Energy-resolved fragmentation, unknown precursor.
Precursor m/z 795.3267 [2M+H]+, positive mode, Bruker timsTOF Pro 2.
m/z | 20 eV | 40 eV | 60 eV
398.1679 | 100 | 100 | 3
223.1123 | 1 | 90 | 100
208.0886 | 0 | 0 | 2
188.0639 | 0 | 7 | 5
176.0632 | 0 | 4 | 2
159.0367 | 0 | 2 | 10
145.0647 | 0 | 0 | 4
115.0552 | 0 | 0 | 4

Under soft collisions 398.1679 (C22H22F2N3O2+) leads; under hard collisions 223.1123 (C16H15O+) leads.
Q: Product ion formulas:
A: 398.1679 C22H22F2N3O2+; 223.1123 C16H15O+
Q: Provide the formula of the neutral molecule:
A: C22H21F2N3O2
Q: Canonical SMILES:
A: COc1ccc2c(c1)CN(C(=O)c1ccn(CC(F)F)n1)C(c1ccccc1)C2
Q: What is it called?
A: 2-[1-(2,2-difluoroethyl)-1H-pyrazole-3-carbonyl]-7-methoxy-3-phenyl-1,2,3,4-tetrahydroisoquinoline
